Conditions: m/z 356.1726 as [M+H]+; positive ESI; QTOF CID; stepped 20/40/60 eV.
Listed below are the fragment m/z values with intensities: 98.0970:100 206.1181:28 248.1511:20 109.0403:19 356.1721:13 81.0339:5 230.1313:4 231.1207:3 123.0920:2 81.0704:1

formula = C18H21N5O3
smiles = Cn1cc(-c2nc(C3CCCCCN3C(=O)Cc3ccoc3)no2)cn1
